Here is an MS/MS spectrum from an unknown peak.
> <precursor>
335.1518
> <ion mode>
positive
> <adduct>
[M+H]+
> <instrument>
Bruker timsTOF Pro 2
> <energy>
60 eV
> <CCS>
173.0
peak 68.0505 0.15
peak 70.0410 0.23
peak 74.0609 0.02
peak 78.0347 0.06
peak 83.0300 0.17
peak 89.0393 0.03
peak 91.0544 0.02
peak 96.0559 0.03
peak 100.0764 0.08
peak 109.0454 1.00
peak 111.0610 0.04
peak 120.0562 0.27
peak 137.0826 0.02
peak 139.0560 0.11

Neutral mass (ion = [M+H]+): 335.1518 - 1.0073 = 334.1445 Da.
Considering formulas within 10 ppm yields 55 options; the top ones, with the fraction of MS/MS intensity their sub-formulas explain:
C9H19FN10OS -0.8 ppm, 100%
C16H19FN4O3 +1.2 ppm, 100%
C13H20F2N4O4 -2.2 ppm, 100%
C9H16F2N10O2 +5.8 ppm, 100%
Coverage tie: C16H19FN4O3 and C13H20F2N4O4. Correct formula C16H19FN4O3, mass error +1.2 ppm, RDBE 9.
Proposed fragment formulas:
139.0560 C8H8FO+, loss of C8H12N4O2
111.0610 C7H8F+, loss of C9H12N4O3
109.0454 C7H6F+, loss of C9H14N4O3; fluorobenzyl
100.0764 C5H10NO+, loss of C11H10FN3O2
83.0300 C5H4F+, loss of C11H16N4O3
70.0410 C2H4N3+, loss of C14H16FNO3
68.0505 C4H6N+, loss of C12H14FN3O3
Give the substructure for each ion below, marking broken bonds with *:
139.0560 *Cc1cc(F)ccc1OC
111.0610 *Cc1cc(F)ccc1*
109.0454 *Cc1cc(F)ccc1*
100.0764 *C1CC(OC)CN1*
Spectrum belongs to 2-(5-fluoro-2-methoxyphenyl)-1-[(2S,4R)-4-methoxy-2-(1H-1,2,4-triazol-5-yl)pyrrolidin-1-yl]ethan-1-one (C16H19FN4O3); structure given as O(C)C1CC(c2ncn[nH]2)N(C(=O)Cc2cc(F)ccc2OC)C1.
